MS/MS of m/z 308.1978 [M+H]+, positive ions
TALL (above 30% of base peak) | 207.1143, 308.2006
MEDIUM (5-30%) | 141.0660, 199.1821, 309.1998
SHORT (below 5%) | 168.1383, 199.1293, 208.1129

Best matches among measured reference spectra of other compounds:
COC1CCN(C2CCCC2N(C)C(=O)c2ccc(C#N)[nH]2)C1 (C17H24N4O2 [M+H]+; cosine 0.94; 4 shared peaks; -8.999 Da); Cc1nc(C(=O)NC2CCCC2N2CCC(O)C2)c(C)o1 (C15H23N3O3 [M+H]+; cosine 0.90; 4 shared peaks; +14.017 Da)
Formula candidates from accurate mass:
C9H25N9OS (+0.8 ppm), C16H25N3O3 (+3.0 ppm), C14H22FN7 (-5.0 ppm), C16H28ClF2N (+8.8 ppm), C11H23F2N7O (-8.8 ppm); 14 CHNOPSFCl formulas within 10 ppm
Molecular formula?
C16H25N3O3
What's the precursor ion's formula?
C16H26N3O3+
Tentative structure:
COC1CCN(C2CCCC2N(C)C(=O)Cc2ccon2)C1
Which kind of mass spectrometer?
Bruker timsTOF Pro 2
CE:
20 eV
CCS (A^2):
165.5
